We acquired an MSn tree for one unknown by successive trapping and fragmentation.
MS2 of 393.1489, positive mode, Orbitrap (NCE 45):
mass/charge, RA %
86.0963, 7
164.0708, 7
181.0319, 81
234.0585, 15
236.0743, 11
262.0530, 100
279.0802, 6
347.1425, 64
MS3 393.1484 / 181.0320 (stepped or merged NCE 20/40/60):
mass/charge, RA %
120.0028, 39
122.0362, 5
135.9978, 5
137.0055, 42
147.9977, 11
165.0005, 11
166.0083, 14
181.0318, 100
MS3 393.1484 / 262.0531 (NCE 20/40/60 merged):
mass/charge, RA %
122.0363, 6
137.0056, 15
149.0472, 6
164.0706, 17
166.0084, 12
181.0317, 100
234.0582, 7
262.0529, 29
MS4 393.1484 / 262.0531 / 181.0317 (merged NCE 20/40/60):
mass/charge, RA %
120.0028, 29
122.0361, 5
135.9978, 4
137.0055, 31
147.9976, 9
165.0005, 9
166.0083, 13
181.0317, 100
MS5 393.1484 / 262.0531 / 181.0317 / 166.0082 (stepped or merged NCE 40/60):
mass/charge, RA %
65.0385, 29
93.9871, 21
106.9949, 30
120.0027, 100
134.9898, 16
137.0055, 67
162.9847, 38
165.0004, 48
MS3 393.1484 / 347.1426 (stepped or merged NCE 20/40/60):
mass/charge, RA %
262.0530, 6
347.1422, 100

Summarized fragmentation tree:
C19H25N2O5S+, minus C6H13NO2 gives C13H12NO3S+
C19H25N2O5S+, minus CH2O2 gives C18H23N2O3S+
Adduct	[M+H]+
Formula	C19H24N2O5S
Class	Amino acids, peptides, and analogues
Smiles	COc1ccc(-c2nc(C)c(C(=O)NC(CC(C)C)C(=O)O)s2)cc1OC
Name	EiM08-12818
